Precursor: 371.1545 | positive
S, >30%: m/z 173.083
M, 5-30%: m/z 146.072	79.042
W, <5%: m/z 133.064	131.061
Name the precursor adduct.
[M+H]+
Neutral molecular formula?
C19H22N4O2S
Deduced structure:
Cn1nc(-c2ccncc2)cc1NS(=O)(=O)c1ccc(C(C)(C)C)cc1
Name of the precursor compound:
4-tert-butyl-N-[1-methyl-3-(pyridin-4-yl)-1H-pyrazol-5-yl]benzene-1-sulfonamide
MS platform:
Bruker timsTOF Pro 2
Energy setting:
60 eV
CCS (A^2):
199.9
